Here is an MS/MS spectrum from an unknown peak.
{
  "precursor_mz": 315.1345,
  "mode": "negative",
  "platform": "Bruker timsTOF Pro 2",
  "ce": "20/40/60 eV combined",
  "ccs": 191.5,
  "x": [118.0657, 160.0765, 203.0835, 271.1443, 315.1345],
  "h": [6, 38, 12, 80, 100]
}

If [M-H]- is correct, the neutral compound is 315.1345 + 1.0073 = 316.1418 Da.
Elemental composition C17H20N2O4 (-1.7 ppm, RDBE 9), picked from 45 formulas within 10 ppm.
Working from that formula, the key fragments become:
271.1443 C16H19N2O2-, loss of carbon dioxide (CO2)
203.0835 C11H11N2O2-, loss of C6H8O2
160.0765 C10H10NO-, loss of C7H9NO3
118.0657 C8H8N-, loss of C9H11NO4
Fragment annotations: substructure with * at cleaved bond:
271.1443 *C1(C)CCN(C(=O)c2ccc3c(c2)CCN3C(C)=O)C1
203.0835 *N(*)C(=O)c1ccc2c(c1)CCN2C(C)=O
160.0765 *c1ccc2c(c1)CCN2C(C)=O
118.0657 *c1ccc2c(c1)CCN2*
Structure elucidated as C1Cc2cc(C(=O)N3CCC(C)(C(=O)O)C3)ccc2N1C(C)=O; its formula is C17H20N2O4.
This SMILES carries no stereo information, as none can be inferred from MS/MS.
